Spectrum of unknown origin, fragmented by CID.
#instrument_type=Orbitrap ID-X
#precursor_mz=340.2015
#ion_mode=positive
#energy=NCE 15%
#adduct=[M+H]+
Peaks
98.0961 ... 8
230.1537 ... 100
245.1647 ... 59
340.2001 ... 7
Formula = C20H25N3O2
Smiles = Cc1ccc(CC(=O)N2CCCC(COc3ncc(C)cn3)C2)cc1
